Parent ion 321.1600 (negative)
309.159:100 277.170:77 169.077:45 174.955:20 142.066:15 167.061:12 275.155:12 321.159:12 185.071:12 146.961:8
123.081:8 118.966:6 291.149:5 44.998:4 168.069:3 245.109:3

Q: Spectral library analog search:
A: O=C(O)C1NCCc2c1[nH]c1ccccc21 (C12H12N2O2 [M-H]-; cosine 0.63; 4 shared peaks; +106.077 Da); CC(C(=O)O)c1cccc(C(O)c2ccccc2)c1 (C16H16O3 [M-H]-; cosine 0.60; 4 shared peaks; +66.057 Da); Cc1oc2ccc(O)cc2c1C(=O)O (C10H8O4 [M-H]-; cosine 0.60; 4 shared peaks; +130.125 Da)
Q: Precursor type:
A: [M-H]-
Q: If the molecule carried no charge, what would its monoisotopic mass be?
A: 322.1681
Q: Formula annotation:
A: C20H22N2O2
Q: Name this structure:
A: Apovincaminic acid
Q: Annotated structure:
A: CCC12C=C(C(=O)O)n3c4c(c5ccccc53)CCN(CCC1)C42
Q: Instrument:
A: Orbitrap ID-X
Q: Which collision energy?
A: NCE 20/30/60 merged
